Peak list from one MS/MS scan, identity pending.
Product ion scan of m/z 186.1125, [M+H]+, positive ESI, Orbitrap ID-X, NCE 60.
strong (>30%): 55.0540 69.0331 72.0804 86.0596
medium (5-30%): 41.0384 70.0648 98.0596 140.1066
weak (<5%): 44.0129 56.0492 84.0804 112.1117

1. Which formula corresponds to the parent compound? C9H15NO3
2. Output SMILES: CC(C)C(C(=O)O)N1CCCC1=O
